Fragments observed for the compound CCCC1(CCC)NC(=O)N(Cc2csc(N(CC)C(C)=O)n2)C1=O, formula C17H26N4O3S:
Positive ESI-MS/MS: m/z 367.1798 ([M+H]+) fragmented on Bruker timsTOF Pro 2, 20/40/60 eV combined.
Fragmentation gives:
#          m/z        Relative %
1          367.181    91
2          327.168    5
3          325.169    66
4          270.127    3
5          253.075    5
6          184.055    3
7          183.059    2
8          143.045    6
9          141.048    100
10         114.128    9
11         114.038    9
12         113.017    14
13         86.006     5
14         73.011     4
15         70.995     3
16         69.045     3
Collision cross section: 186.2
